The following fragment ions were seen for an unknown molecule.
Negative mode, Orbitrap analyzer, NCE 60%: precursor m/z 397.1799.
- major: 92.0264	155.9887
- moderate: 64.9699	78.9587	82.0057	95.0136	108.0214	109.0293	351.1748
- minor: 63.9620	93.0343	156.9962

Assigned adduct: [M+HCOO]-. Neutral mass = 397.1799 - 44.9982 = 352.1817 Da.
22 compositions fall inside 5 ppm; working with C18H28N2O3S (-1.0 ppm; RDBE 6).
Fragment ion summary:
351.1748 C18H27N2O3S-, loss of formic acid from the adduct (CH2O2)
156.9962 C6H5O3S-, loss of C13H24N2O2
155.9887 C6H4O3S-, loss of C13H25N2O2
92.0264 C6H4O-, loss of C13H25N2O4S
64.9699 HO2S-, loss of C19H28N2O3
63.9620 O2S-, loss of C19H29N2O3
Q: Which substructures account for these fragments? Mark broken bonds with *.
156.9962 *S(=O)(=O)c1cccc(O)c1
155.9887 *S(=O)(=O)c1cccc(O)c1
92.0264 *c1cccc(O)c1
Which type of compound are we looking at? Benzene and substituted derivatives / Benzenesulfonamides
Best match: CC1CCN(CCC2CCCN2S(=O)(=O)c2cccc(O)c2)CC1 [C18H28N2O3S]
